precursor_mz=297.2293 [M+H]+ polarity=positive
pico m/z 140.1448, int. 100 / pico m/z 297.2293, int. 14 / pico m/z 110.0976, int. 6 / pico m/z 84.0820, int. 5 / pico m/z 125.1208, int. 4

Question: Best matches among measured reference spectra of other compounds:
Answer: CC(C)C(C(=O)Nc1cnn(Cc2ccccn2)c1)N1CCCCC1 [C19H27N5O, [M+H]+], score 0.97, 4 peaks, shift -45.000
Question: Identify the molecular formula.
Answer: C15H28N4O2
Question: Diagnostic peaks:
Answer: 84.0820 = tetrahydropyridinium (piperidine type)
Question: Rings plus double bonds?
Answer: 4
Question: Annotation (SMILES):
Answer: CNC(=O)NC1CN(C(=O)C(C(C)C)N2CCCCC2)C1
Question: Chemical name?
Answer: 3-methyl-1-{1-[3-methyl-2-(piperidin-1-yl)butanoyl]azetidin-3-yl}urea
Question: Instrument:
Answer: Bruker timsTOF Pro 2
Question: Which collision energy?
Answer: stepped 20/40/60 eV
Question: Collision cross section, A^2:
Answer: 168.6
